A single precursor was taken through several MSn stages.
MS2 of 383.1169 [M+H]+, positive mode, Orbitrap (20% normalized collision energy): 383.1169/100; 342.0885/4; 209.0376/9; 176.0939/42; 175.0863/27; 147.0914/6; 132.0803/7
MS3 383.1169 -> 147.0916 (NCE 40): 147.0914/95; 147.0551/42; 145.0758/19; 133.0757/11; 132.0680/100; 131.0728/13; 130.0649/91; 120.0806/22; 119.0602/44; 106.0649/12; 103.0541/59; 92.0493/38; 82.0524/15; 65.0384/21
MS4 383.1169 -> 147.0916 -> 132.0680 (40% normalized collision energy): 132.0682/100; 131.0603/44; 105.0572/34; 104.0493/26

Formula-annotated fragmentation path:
C19H19N4O3S+ -(C10H8N2O3S)-> C9H11N2+ -(CH3)-> C8H8N2+
Neutral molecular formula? C19H18N4O3S
Structural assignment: c12cc(NS(=O)(=O)c3cnn(-c4ccccc4)c3)ccc1NC(=O)CCC2
